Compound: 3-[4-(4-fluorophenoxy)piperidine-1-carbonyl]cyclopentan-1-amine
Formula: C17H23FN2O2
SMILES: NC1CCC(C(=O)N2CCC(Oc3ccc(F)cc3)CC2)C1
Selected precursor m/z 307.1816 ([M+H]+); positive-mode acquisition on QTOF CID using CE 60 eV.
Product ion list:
67.056	0.110 (C5H7+)
77.039	0.073
82.066	0.058 (C5H8N+)
84.081	1.000 (C5H10N+)
94.066	0.053
95.030	0.173 (C6H4F+)
95.050	0.098
97.045	0.144 (C6H6F+)
103.055	0.080 (C8H7+)
109.045	0.075 (C7H6F+)
112.076	0.479 (C6H10NO+)
113.041	0.058 (C6H6FO+)
123.062	0.118 (C8H8F+)
124.076	0.052
125.040	0.178 (C7H6FO+)
133.045	0.074 (C9H6F+)
136.077	0.055
151.055	0.075 (C9H8FO+)
164.107	0.054 (C10H14NO+)
178.123	0.062 (C11H16NO+)
